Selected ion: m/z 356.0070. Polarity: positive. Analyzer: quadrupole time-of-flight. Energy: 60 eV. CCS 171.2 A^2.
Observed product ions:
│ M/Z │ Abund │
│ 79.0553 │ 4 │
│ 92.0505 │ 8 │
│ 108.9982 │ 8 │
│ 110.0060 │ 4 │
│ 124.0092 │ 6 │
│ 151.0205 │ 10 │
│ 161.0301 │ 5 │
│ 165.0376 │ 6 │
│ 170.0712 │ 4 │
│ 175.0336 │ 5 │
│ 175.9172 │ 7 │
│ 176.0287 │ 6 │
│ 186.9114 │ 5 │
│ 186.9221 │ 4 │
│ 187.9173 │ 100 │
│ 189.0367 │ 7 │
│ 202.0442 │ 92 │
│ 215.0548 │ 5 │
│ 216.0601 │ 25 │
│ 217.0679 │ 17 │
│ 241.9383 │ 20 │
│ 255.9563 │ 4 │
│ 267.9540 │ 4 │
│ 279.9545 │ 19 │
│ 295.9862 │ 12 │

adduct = [M+H]+
formula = C13H14BrN3O2S
smiles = C1Cn2c(nnc2-c2ccc(Br)s2)CCC1C(=O)OC
